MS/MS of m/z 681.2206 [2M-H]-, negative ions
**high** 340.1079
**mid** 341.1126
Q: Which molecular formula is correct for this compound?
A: C15H20ClN3O4
Q: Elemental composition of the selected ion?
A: C30H39Cl2N6O8-
Q: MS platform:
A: Bruker timsTOF Pro 2
Q: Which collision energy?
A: 20 eV
Q: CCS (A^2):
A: 255.9
